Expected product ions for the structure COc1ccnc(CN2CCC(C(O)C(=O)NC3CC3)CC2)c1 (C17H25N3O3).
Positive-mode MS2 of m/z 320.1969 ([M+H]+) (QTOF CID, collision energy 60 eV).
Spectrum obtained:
126.0918:100[C7H12NO+] 110.0606:96[C6H8NO+] 98.0969:75[C6H12N+] 122.0607:62[C7H8NO+] 123.0683:54[C7H9NO+] 108.0812:41[C7H10N+] 70.0657:26[C4H8N+] 96.0813:21[C6H10N+] 93.0574:21[C6H7N+] 83.0495:20[C5H7O+] 94.0651:16[C6H8N+] 92.0496:13[C6H6N+]
CCS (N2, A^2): 179.5
